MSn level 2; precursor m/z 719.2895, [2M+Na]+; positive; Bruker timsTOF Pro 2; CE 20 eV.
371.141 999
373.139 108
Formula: C18H24N2O3S
